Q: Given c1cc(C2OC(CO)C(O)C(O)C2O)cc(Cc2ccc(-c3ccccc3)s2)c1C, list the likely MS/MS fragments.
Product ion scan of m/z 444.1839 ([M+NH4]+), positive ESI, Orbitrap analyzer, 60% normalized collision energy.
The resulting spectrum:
strong (>30%): 119.085 [C9H11+] 147.080 [C10H11O+] 173.042 [C11H9S+]
medium (5-30%): 55.018 [C3H3O+] 91.054 [C7H7+] 105.069 [C8H9+] 117.070 [C9H9+] 131.085 [C10H11+] 143.085 [C11H11+] 171.081 [C12H11O+]
